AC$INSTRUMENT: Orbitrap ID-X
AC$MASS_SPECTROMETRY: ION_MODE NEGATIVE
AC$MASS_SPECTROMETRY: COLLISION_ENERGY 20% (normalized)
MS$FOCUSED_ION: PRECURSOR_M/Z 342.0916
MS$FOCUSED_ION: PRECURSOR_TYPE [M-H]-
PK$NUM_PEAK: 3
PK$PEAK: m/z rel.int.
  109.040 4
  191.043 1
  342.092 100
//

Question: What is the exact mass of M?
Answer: 343.0991
Question: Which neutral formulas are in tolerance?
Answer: C17H17N3O3S (-0.5 ppm), C25H13NO (-2.4 ppm), C17H15ClFN5 (-3.3 ppm), C11H23Cl2N5OS (-3.4 ppm); 39 CHNOPSFCl formulas within 5 ppm
Question: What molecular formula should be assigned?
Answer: C17H17N3O3S
Question: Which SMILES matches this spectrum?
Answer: Cc1sc(NC(=O)C2CC2)nc1-c1ccc2c(c1)N(C)C(=O)CO2
